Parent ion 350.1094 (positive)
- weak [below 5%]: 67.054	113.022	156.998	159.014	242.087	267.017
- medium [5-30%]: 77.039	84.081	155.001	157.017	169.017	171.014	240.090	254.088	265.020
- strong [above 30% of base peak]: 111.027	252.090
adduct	[M+H]+
formula	C17H20ClN3OS
fragments	252.090 C12H15ClN3O+; 111.027 C6H7S+; 84.081 C5H10N+
diagnostic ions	84.081 = tetrahydropyridinium (piperidine type)
smiles	O=C(c1cnc(NCCc2ccsc2)c(Cl)c1)N1CCCCC1
instrument	Bruker timsTOF Pro 2
collision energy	40 eV
ccs	182.2
